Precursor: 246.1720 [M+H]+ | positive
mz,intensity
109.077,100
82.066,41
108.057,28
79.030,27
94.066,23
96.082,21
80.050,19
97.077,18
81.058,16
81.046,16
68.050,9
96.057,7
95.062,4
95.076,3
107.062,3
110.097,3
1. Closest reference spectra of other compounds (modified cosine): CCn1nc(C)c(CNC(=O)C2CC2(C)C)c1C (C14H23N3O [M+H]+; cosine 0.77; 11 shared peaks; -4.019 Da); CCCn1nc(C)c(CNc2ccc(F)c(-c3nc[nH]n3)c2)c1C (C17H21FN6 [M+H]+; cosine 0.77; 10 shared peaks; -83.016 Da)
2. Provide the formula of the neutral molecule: C13H19N5
3. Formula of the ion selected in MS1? C13H20N5+
4. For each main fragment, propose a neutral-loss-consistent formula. 109.077 C6H9N2+, 108.057 C5H6N3+, 97.077 C5H9N2+, 96.057 C4H6N3+, 94.066 C6H8N+, 81.046 C4H5N2+, 80.050 C5H6N+, 79.030 C4H3N2+
5. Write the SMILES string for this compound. CCCn1nc(C)c(CNc2cnccn2)c1C
6. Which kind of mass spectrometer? Bruker timsTOF Pro 2
7. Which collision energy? 60 eV
8. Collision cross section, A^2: 158.7
